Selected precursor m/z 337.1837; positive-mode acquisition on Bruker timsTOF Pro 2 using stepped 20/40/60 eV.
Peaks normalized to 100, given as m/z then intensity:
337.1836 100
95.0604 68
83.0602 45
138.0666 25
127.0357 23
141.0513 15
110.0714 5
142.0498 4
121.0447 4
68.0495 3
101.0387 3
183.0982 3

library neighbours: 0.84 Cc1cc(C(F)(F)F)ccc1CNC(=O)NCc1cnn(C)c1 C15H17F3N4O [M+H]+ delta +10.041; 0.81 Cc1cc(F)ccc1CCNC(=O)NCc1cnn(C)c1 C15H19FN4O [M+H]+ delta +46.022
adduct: [M+H]+
candidate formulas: C17H22F2N4O (+0.8 ppm), C19H26ClFN2 (-1.3 ppm), C10H25N8O3P (-6.8 ppm), C17H27F3OS (+8.8 ppm); 34 CHNOPSFCl formulas within 10 ppm
formula: C17H22F2N4O
fragments: 138.0666 C6H8N3O+, 95.0604 C5H7N2+, 83.0602 C4H7N2+
smiles: Cn1cc(CNC(=O)NC(c2ccc(F)cc2F)C(C)(C)C)cn1
name: 1-[1-(2,4-difluorophenyl)-2,2-dimethylpropyl]-3-[(1-methyl-1H-pyrazol-4-yl)methyl]urea
